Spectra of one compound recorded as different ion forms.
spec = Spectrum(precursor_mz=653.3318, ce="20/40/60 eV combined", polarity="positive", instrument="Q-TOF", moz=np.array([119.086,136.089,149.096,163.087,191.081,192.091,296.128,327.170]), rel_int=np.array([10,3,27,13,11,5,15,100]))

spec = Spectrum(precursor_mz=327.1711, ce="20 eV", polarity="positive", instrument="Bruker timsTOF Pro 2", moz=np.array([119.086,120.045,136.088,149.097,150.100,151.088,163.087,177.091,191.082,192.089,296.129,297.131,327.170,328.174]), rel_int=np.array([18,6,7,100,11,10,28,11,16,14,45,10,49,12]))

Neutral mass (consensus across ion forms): 326.1623 from 653.3318 as [2M+H]+; 326.1638 from 327.1711 as [M+H]+
Which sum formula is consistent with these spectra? C19H22N2O3. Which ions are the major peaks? from the [M+H]+ precursor, 296.129 C18H18NO3+, 191.082 C10H11N2O2+, 163.087 C9H11N2O+, 149.097 C10H13O+, 119.086 C9H11+. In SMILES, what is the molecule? CNC(=O)c1cccc(NC(=O)COc2c(C)ccc(C)c2C)c1.
